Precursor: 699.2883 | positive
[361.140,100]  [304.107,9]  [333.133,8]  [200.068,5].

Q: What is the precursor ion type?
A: [2M+Na]+
Q: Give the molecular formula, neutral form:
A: C17H18N6O2
Q: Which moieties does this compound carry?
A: amide; benzene ring; pyrazole
Q: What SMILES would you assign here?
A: Cc1c(C(=O)NCc2cccc3c2OCC3)nnn1-c1ccn(C)n1
Q: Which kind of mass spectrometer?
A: Bruker timsTOF Pro 2
Q: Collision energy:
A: 40 eV
Q: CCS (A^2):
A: 268.6
